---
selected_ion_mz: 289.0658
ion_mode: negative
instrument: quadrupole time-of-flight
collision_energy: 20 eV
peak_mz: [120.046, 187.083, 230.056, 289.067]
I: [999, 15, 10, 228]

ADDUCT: [M-H]-
FORMULA: C14H14N2O3S
SMILES: Cc1nc(C)c(CNC(=O)c2cccc(C(=O)O)c2)s1
